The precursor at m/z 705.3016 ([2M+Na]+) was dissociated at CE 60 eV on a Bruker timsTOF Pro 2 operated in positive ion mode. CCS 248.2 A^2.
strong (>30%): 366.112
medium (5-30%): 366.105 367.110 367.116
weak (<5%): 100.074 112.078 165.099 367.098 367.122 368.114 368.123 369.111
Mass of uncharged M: 341.1562. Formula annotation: C19H23N3OS. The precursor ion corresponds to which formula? C38H46N6NaO2S2+. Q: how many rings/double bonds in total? 10. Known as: rac-4-{4-[(3aR,7aR)-5-methyl-octahydro-1H-pyrrolo[3,4-c]pyridine-2-carbonyl]phenyl}-2-methyl-1,3-thiazole. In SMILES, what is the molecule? Cc1nc(-c2ccc(C(=O)N3CC4CCN(C)CC4C3)cc2)cs1.
